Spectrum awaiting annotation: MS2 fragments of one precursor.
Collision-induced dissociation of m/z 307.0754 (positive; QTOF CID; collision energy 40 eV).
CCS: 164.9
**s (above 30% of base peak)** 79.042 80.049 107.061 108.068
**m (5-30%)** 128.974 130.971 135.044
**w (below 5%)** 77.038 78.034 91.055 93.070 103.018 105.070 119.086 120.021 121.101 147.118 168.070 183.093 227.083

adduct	[M+H]+
formula	C14H14N2O4S
groups	ester, methoxy, aniline nitrogen, sulfonamide, benzene ring, pyridine
smiles	COC(=O)c1cccc(S(=O)(=O)N(C)c2ccccn2)c1
